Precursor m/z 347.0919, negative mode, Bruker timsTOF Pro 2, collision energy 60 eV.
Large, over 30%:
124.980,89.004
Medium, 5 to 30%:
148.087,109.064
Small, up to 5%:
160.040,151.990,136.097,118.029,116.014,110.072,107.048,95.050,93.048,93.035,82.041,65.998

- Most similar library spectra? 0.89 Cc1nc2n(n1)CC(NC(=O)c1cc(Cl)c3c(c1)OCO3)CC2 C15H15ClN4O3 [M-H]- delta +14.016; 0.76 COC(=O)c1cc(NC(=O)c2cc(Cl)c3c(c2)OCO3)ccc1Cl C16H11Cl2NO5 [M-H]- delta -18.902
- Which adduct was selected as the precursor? [M-H]-
- Molecular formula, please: C16H17ClN4O3
- Annotation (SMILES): CCc1nnc2n1CC(NC(=O)c1cc(Cl)c3c(c1)OCO3)CC2
